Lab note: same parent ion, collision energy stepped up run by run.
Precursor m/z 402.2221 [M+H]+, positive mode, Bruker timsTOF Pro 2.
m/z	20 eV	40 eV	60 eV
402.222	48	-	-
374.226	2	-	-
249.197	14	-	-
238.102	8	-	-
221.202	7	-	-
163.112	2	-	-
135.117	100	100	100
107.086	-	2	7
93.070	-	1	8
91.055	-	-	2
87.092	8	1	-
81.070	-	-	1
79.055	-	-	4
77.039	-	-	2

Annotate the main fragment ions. 249.197 C15H25N2O+; 135.117 C10H15+. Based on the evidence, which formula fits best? C22H31N3O2S. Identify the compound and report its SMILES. O=C(NCCc1cccs1)N1CCN(C(=O)C23CC4CC(CC(C4)C2)C3)CC1. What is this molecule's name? 4-(adamantane-1-carbonyl)-N-[2-(thiophen-2-yl)ethyl]piperazine-1-carboxamide.
